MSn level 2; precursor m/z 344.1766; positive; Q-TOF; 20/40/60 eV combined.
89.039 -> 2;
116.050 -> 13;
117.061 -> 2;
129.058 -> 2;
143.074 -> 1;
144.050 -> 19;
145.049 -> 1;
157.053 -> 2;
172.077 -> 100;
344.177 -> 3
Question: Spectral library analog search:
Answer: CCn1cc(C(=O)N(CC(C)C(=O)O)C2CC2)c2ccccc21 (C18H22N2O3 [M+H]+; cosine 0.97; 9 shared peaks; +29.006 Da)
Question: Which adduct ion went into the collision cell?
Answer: [M+H]+
Question: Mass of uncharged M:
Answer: 343.1685
Question: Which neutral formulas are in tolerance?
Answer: C22H21N3O (+2.5 ppm), C12H19F2N9O (+3.7 ppm), C12H27FN3O5P (+6.1 ppm), C13H24F3N3O4 (-7.5 ppm); 43 CHNOPSFCl formulas within 10 ppm
Question: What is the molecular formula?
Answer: C22H21N3O
Question: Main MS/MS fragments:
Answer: 172.077 C11H10NO+; 116.050 C8H6N+
Question: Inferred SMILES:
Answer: C(#N)c1ccc(CN(C(=O)c2cn(CC)c3ccccc23)C2CC2)cc1
Question: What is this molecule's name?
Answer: N-[(4-cyanophenyl)methyl]-N-cyclopropyl-1-ethyl-1H-indole-3-carboxamide
